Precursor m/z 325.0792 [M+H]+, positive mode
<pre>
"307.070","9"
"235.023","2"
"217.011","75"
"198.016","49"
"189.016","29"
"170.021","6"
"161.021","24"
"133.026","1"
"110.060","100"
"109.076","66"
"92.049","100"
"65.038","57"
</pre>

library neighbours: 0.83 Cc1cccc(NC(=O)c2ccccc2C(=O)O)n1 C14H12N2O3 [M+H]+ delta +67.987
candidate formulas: C15H11F3N2O3 (-0.8 ppm), C18H10F2N2O2 (+2.7 ppm), C10H20ClF3N2S2 (+3.3 ppm), C12H21ClN2O2S2 (-4.2 ppm); 46 CHNOPSFCl formulas within 5 ppm
formula: C15H11F3N2O3
fragments: 307.070 C15H10F3N2O2+, 217.011 C9H4F3O3+, 198.016 C9H3F3NO+, 189.016 C8H4F3O2+, 170.021 C8H3F3N+, 161.021 C7H4F3O+, 109.076 C6H9N2+, 92.049 C6H6N+
smiles: C(=O)(O)c1cc(C(F)(F)F)ccc1C(=O)Nc1cccc(C)n1
instrument: Orbitrap ID-X
collision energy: 60% (normalized)
